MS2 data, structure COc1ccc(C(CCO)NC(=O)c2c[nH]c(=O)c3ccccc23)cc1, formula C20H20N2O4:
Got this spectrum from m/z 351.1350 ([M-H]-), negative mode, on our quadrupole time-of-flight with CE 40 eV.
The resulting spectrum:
Mz=144.046 | intensity=1.00 | annotation=C9H6NO-
Mz=291.078 | intensity=0.08 | annotation=C17H11N2O3-
Mz=120.046 | intensity=0.07
Mz=143.039 | intensity=0.05 | annotation=C9H5NO-
Mz=197.035 | intensity=0.02 | annotation=C11H5N2O2-
CCS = 193.8
